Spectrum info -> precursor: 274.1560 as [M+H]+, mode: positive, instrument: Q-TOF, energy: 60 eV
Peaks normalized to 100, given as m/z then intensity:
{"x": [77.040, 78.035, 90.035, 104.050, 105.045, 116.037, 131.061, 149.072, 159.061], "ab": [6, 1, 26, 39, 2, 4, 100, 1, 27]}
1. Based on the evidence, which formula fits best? C15H19N3O2
2. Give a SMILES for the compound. Cc1nc2c(C(=O)N3CCC(CO)CC3)cccc2[nH]1
